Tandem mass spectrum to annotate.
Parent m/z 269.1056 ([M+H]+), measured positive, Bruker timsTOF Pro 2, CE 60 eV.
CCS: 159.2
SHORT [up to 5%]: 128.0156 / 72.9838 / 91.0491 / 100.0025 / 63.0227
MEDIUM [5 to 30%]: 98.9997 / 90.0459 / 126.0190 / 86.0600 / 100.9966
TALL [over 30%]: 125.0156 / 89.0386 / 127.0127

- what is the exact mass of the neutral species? 268.0979
- PRECURSOR_FORMULA: C13H18ClN2O2+
- Fragment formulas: 125.0156 C7H6Cl+, 90.0459 C7H6+, 89.0386 C7H5+, 86.0600 C4H8NO+
- Give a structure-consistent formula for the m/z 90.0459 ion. C7H6+
- What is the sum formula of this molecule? C13H17ClN2O2
- Deduced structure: CN(Cc1ccccc1Cl)C(=O)C1CNCCO1
